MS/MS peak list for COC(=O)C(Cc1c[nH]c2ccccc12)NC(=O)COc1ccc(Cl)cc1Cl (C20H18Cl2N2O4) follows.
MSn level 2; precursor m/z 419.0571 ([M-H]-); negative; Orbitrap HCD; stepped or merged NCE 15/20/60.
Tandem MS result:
mz 124.9789 | i 10
mz 160.9553 | i 100
mz 217.9764 | i 3
mz 257.9712 | i 10
mz 289.9971 | i 10
mz 419.0547 | i 4
